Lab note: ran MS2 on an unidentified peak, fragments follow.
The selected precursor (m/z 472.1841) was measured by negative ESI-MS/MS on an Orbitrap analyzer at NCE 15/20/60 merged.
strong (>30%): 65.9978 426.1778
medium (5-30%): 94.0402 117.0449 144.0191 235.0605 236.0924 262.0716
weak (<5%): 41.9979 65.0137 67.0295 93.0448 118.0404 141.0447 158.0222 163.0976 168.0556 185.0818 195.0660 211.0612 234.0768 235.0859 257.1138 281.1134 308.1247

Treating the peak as [M+HCOO]- leaves a neutral of 472.1841 - 44.9982 = 427.1859 Da.
Taking C22H21N9O from the 63 candidates at 5 ppm (-2.4 ppm error, RDBE 17).
Consistent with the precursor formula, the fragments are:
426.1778 C22H20N9O-, loss of formic acid from the adduct (CH2O2)
262.0716 C14H8N5O-, loss of C9H14N4O2
236.0924 C13H10N5-, loss of C10H12N4O3
117.0449 C7H5N2-, loss of C16H17N7O3
94.0402 C4H4N3-, loss of C19H18N6O3
Substructure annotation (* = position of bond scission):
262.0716 *C(=O)c1cn(-c2cc(Nc3ccccc3)ncn2)cn1
236.0924 *c1cn(-c2cc(Nc3ccccc3)ncn2)cn1
Answer: N-PHENYL-6-{4-[4-(PYRIMIDIN-2-YL)PIPERAZINE-1-CARBONYL]-1H-IMIDAZOL-1-YL}PYRIMIDIN-4-AMINE; C22H21N9O; O=C(c1cn(-c2cc(Nc3ccccc3)ncn2)cn1)N1CCN(c2ncccn2)CC1
